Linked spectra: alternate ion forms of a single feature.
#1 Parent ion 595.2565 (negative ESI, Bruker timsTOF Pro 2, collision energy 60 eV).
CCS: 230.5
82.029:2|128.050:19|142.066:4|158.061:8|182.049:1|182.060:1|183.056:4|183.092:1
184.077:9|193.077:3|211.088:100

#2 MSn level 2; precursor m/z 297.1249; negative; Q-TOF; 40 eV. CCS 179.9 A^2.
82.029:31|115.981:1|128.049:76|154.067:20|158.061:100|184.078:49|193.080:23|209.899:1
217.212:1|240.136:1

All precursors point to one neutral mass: 298.1319 from 595.2565 as [2M-H]-; 298.1322 from 297.1249 as [M-H]-.
FORMULA	C17H18N2O3
FRAGMENTS	from the [M-H]- precursor, 193.080 C13H9N2-; 158.061 C10H8NO-; 82.029 C4H4NO-
SMILES	CC(CN(C(=O)c1ccc2ncccc2c1)C1CC1)C(=O)O
NAME	3-[N-cyclopropyl-1-(quinolin-6-yl)formamido]-2-methylpropanoic acid
